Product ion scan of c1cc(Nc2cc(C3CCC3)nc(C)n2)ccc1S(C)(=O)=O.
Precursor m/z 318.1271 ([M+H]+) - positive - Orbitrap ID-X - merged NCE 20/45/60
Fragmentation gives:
[206.117,5]
[211.110,62]
[243.100,3]
[290.096,84] C14H16N3O2S+
[318.127,100] C16H20N3O2S+
